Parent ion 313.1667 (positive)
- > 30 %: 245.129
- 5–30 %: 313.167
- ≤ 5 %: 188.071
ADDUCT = [M+H]+
NEUTRAL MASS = 312.1586
FORMULA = C17H20N4O2
GROUPS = amide; benzene ring; imidazole
SMILES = CC(=O)N1CCc2cc(C(=O)NCCCn3ccnc3)ccc21
INSTRUMENT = Bruker timsTOF Pro 2
COLLISION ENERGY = 20 eV
CCS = 183.5
